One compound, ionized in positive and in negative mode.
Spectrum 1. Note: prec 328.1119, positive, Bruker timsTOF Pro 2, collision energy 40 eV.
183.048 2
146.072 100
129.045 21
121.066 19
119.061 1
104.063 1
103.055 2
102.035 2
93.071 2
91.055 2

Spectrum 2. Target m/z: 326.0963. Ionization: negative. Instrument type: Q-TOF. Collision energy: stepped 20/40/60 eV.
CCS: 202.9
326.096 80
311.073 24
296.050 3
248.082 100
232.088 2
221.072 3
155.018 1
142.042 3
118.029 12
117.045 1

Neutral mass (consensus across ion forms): 327.1046 from 328.1119 as [M+H]+, 327.1036 from 326.0963 as [M-H]-
Q: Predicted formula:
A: C17H17N3O2S
Q: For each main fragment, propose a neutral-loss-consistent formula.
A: from the [M+H]+ precursor, 146.072 C8H8N3+; 129.045 C8H5N2+
Q: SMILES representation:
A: c1cccc2c(NC(C)c3ccc(S(C)(=O)=O)cc3)ncnc12
